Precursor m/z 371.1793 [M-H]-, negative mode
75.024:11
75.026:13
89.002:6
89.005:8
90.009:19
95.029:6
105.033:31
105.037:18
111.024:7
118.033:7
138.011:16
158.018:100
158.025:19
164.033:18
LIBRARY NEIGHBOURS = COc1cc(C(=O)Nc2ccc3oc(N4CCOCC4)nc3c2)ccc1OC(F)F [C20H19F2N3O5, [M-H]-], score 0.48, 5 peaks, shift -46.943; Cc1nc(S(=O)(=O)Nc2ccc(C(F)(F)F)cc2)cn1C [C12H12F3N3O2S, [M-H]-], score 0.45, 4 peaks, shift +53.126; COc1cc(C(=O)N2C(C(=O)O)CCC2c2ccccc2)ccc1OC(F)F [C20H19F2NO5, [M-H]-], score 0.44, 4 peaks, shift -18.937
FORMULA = C18H26F2N2O4
FRAGMENTS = 158.018 C7H4F2O2-, 105.033 C7H5O-, 75.024 C6H3-
SMILES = COc1cc(C(=O)NCC(C(C)C)N2CCOCC2)ccc1OC(F)F
NAME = 4-(difluoromethoxy)-3-methoxy-N-[3-methyl-2-(morpholin-4-yl)butyl]benzamide
INSTRUMENT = Bruker timsTOF Pro 2
COLLISION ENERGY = 60 eV
CCS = 192.1
